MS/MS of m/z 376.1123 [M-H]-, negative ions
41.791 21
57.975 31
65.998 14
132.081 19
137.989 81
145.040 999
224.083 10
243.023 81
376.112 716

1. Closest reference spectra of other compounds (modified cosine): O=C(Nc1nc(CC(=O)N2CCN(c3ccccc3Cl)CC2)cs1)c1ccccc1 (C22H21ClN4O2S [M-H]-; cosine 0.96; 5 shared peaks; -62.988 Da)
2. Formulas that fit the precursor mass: C21H19N3O2S (-0.6 ppm), C19H21FNO4P (+0.9 ppm), C12H19N5O9 (+3.4 ppm); 59 CHNOPSFCl formulas within 5 ppm
3. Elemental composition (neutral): C21H19N3O2S
4. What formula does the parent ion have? C21H18N3O2S-
5. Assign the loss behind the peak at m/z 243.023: C9H11N
6. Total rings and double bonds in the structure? 14
7. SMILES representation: O=C(Nc1nc(CC(=O)N2CCCc3ccccc32)cs1)c1ccccc1
8. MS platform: Orbitrap ID-X
9. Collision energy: stepped or merged NCE 20/45/60
